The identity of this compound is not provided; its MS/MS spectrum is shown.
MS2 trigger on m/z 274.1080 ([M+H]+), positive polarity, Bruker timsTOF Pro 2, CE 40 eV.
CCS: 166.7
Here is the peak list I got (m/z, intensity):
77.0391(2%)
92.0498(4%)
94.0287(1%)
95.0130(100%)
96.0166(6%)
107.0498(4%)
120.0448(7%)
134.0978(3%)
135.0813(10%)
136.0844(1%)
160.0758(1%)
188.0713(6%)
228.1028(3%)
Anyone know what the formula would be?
C15H15NO4
Give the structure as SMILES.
CC(C)(C(=O)O)c1ccc(NC(=O)c2ccoc2)cc1
State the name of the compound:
2-[4-(furan-3-amido)phenyl]-2-methylpropanoic acid
